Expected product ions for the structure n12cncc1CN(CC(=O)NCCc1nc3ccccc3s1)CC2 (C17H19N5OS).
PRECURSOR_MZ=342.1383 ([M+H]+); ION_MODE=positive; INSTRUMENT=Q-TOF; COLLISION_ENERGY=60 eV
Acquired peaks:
"m/z (Th)","Abund","label"
"80.050","0.04","C5H6N+"
"81.046","0.19","C4H5N2+"
"83.061","0.11","C4H7N2+"
"95.061","0.20","C5H7N2+"
"107.061","0.05","C6H7N2+"
"109.011","0.40",""
"109.077","0.36","C6H9N2+"
"122.073","0.05","C6H8N3+"
"134.072","0.04","C7H8N3+"
"136.087","0.32","C7H10N3+"
"150.038","0.08","C8H8NS+"
"162.038","1.00","C9H8NS+"
Collision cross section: 175.2
